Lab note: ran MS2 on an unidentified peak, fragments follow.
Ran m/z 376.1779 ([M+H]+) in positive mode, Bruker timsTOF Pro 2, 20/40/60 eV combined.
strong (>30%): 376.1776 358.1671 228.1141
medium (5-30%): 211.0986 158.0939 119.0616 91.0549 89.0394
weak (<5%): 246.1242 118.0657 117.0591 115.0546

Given [M+H]+, one obtains M = 376.1779 - 1.0073 = 375.1706 Da.
Formula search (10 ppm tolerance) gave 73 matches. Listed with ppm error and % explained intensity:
C18H22FN5O3 -0.1 ppm, 100%
C19H26N3O3P -1.5 ppm, 100%
C21H21N5O2 +2.9 ppm, 100%
Candidate C21H21N5O2 preferred (+2.9 ppm, RDBE 14); candidates such as C18H22FN5O3 achieve the same coverage only with more heteroatom kinds.
Product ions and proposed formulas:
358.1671 C21H20N5O+, loss of water (H2O)
228.1141 C13H14N3O+, loss of C8H8N2O
211.0986 C12H11N4+, loss of C9H11NO2
119.0616 C7H7N2+, loss of C14H15N3O2
118.0657 C8H8N+, loss of C13H14N4O2
91.0549 C7H7+, loss of C14H15N5O2; benzyl/tropylium
89.0394 C7H5+, loss of C14H17N5O2
The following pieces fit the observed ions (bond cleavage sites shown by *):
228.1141 *C(=O)c1nc(C)n(-c2ccccc2C(C)C)n1
We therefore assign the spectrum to Cc1nc(C(=O)Nc2cccc3c2C(=O)NC3)nn1-c1ccccc1C(C)C, a compound of formula C21H21N5O2.
